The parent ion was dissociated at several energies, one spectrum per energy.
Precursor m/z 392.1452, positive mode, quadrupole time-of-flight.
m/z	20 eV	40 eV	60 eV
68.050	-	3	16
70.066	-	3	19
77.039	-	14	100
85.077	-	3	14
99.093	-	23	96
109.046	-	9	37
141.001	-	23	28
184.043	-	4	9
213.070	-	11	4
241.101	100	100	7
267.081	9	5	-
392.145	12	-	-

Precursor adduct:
[M+H]+
Identify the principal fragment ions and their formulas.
109.046 C7H6F+, 99.093 C5H11N2+, 85.077 C4H9N2+, 77.039 C6H5+, 70.066 C4H8N+, 68.050 C4H6N+
MolecularFormula:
C19H22FN3O3S
Suggested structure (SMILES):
C1CN(C(=O)NCc2ccccc2F)CCCN1S(=O)(=O)c1ccccc1
